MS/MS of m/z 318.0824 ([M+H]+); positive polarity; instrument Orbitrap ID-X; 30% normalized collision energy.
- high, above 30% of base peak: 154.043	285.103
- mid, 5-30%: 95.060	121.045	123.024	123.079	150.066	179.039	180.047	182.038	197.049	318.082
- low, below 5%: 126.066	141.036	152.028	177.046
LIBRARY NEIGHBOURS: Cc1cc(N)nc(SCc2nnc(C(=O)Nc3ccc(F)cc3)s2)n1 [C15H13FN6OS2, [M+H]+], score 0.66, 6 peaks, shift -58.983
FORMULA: C14H12FN5OS
FRAGMENTS: 179.039 C7H7N4S+, 154.043 C6H8N3S+, 95.060 C5H7N2+
GROUPS: thioether; benzene ring; pyrimidine; aryl fluoride
SMILES: Cc1cc(N)nc(SCc2nnc(-c3ccc(F)cc3)o2)n1
